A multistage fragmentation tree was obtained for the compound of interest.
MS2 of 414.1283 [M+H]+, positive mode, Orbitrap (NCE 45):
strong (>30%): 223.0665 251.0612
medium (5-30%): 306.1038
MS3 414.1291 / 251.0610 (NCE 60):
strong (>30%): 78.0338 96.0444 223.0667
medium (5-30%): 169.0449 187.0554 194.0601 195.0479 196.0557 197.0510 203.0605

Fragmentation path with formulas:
C21H21FN3O3S+, minus C6H13NO2S gives C15H8FN2O+
{"formula": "C21H20FN3O3S", "smiles": "COC(=O)C(CCSC)NC(=O)c1cc(-c2ccccn2)nc2cc(F)ccc12"}
